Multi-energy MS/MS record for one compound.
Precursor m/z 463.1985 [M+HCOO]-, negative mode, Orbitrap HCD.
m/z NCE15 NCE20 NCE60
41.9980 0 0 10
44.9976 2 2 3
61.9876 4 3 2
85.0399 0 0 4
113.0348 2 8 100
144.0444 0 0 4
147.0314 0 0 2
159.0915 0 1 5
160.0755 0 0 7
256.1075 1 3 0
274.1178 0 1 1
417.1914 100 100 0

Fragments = 417.1914 C24H25N4O3-
Formula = C24H26N4O3
Smiles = c1(OC)ccc2c(c1)cc(C(=O)NC(C)C(=O)NCCc1c[nH]c3ccccc13)n2C
